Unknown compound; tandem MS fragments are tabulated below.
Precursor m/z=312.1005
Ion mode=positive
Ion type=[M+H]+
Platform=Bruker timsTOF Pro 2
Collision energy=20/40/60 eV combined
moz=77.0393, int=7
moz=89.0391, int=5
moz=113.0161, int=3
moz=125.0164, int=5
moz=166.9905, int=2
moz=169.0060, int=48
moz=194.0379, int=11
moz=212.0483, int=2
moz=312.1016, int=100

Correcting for [M+H]+, the parent compound comes out at 312.1005 - 1.0073 = 311.0932 Da.
Elemental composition C15H18ClNO4 (+2.5 ppm, RDBE 7), picked from 49 formulas within 10 ppm.
So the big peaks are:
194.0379 C10H9ClNO+, loss of C5H10O3
169.0060 C8H6ClO2+, loss of C7H13NO2
125.0164 C7H6Cl+, loss of C8H13NO4; chlorobenzyl
89.0391 C7H5+, loss of C8H14ClNO4
77.0393 C6H5+, loss of C9H14ClNO4; phenyl
Everything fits O=C(O)c1cccc(Cl)c1CN1CCOC2COCCC21, a C15H18ClNO4 molecule.
